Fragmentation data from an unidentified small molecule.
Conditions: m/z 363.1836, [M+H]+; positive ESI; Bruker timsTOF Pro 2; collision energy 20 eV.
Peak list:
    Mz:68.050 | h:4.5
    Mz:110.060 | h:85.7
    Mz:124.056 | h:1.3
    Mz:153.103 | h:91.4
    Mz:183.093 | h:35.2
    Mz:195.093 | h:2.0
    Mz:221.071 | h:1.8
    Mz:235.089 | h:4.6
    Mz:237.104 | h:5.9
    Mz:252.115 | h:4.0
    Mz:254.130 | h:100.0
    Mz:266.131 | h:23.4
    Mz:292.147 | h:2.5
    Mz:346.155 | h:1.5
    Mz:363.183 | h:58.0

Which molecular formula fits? C18H23FN4O3. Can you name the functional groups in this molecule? amide, tertiary amine, benzene ring, aryl fluoride. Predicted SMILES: Cc1noc(C)c1CN(C)CC(=O)N(CCC(N)=O)c1ccc(F)cc1. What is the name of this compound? 3-(2-{[(3,5-dimethyl-1,2-oxazol-4-yl)methyl](methyl)amino}-N-(4-fluorophenyl)acetamido)propanamide.
